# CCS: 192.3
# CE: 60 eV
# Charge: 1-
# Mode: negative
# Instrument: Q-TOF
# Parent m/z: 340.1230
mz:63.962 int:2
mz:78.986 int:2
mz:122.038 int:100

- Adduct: [M-H]-
- Suggest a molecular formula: C16H23NO5S
- Which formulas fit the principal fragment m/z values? 122.038 C7H6O2-
- double_bond_equivalents: 6
- Enter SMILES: COc1cc(C)ccc1OCCC(=O)NC1(C)CCS(=O)(=O)C1
- Chemical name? 3-(2-methoxy-4-methylphenoxy)-N-(3-methyl-1,1-dioxo-1lambda6-thiolan-3-yl)propanamide
